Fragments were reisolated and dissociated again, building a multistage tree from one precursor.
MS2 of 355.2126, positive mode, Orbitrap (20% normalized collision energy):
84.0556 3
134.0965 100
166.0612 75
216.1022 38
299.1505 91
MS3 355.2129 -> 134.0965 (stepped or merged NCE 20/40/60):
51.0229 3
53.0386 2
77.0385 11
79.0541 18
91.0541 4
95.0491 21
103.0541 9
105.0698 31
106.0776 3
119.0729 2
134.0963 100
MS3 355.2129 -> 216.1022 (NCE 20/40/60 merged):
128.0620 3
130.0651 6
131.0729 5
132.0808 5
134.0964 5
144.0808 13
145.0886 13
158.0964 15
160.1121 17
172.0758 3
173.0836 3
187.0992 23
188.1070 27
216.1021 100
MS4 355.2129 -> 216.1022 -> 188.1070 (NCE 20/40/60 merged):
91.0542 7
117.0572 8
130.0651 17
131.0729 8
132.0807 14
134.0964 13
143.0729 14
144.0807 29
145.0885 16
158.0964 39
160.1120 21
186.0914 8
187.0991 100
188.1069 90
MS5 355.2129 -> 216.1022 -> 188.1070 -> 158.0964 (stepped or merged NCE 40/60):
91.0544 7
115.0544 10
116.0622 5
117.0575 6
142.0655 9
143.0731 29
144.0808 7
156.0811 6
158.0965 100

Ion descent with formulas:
C20H27N4O2+ -(C11H15N3O2)-> C9H12N+
C20H27N4O2+ -(C7H13N3)-> C13H14NO2+ -(CO)-> C12H14NO+ -(CH2O)-> C11H12N+
Which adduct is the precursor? [M+H]+. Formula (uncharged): C20H26N4O2. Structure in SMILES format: Cc1cccc(N2CC(C(=O)Nc3ccnn3C(C)(C)C)CC2=O)c1C.
